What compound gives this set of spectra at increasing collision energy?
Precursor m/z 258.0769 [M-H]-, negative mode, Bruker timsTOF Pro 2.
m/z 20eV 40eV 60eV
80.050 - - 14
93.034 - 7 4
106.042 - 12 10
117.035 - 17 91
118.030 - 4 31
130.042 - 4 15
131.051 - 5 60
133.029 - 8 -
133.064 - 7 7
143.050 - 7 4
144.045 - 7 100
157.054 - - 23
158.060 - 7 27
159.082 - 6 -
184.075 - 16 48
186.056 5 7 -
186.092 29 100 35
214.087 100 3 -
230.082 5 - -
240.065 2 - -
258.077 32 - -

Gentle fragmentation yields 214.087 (C13H12NO2-) as the main ion, while stronger fragmentation makes 144.045 (C9H6NO-) the main ion.
Fragments	214.087 C13H12NO2-; 186.092 C12H12NO-; 157.054 C10H7NO-; 144.045 C9H6NO-; 117.035 C8H5O-; 80.050 C5H6N-
Formula	C14H13NO4
Smiles	O=C(O)C1CCCN1C(=O)c1coc2ccccc12
